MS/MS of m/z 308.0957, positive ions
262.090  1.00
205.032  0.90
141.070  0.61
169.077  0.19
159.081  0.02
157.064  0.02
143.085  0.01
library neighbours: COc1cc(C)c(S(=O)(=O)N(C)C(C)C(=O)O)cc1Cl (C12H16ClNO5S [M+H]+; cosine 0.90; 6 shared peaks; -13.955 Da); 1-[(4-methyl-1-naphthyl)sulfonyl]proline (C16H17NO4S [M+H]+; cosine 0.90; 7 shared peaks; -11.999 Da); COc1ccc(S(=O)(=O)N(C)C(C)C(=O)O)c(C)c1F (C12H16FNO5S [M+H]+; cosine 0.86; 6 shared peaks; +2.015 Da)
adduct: [M+H]+
formula: C15H17NO4S
fragments: 262.090 C14H16NO2S+, 205.032 C11H9O2S+, 141.070 C11H9+
rdbe: 8
groups: carboxylic acid, sulfonamide, benzene ring
smiles: Cc1ccc2cc(S(=O)(=O)N(C)C(C)C(=O)O)ccc2c1
name: 2-(N-methyl-6-methylnaphthalene-2-sulfonamido)propanoic acid
instrument: Bruker timsTOF Pro 2
collision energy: 20 eV
ccs: 167.5
